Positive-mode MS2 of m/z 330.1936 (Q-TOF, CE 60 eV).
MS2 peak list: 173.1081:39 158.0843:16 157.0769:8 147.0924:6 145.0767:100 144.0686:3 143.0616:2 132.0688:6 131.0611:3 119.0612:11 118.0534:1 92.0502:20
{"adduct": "[M+H]+", "precursor_ion": "C17H24N5O2+", "fragments": "173.1081 C11H13N2+; 158.0843 C10H10N2+; 145.0767 C9H9N2+", "formula": "C17H23N5O2", "groups": "amide, urea, benzene ring, imidazole", "smiles": "CCn1c(C(C)NC(=O)CNC(=O)NC2CC2)nc2ccccc21"}
